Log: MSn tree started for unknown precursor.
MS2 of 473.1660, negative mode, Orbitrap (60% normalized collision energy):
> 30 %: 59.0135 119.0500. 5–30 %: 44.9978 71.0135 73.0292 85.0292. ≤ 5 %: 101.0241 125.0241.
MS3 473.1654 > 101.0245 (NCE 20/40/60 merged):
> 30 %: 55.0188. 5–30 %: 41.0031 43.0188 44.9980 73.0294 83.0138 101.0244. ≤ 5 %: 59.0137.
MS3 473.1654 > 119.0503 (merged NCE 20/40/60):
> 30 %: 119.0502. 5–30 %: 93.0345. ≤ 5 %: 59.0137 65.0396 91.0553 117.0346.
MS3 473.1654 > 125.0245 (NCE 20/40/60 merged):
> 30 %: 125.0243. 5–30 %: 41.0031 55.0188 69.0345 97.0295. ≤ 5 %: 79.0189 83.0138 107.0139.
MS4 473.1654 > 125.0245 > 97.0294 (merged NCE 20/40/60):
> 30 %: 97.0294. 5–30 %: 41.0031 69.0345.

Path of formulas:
C21H29O12- -(C17H24O9)-> C4H5O3-
C21H29O12- -(C13H22O11)-> C8H7O-
C21H29O12- -(C15H24O9)-> C6H5O3- -(CO)-> C5H5O2-
1. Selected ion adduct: [M+HCOO]-
2. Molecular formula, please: C20H28O10
3. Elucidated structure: C(OC1OC(C)C(O)C(O)C1O)C1OC(Oc2ccc(C=C)cc2)C(O)C(O)C1O
